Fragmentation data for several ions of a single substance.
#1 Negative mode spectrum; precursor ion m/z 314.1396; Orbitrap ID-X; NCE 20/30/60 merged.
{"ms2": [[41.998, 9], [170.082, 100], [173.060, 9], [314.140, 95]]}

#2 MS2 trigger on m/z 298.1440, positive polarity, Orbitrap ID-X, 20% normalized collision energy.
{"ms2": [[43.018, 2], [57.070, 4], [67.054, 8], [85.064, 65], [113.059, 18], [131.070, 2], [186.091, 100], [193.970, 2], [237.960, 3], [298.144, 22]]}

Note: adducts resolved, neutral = 315.1469 from 314.1396 as [M-H]-; 315.1473 from 298.1440 as [M+H-H2O]+.
{"formula": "C18H21NO4", "fragments": "from the [M-H]- precursor, 173.060 C11H9O2-, 170.082 C8H12NO3-, 41.998 CNO-", "name": "N-{2-[4-(furan-2-yl)phenyl]-2-hydroxyethyl}oxane-4-carboxamide", "smiles": "O=C(NCC(O)c1ccc(-c2ccco2)cc1)C1CCOCC1"}
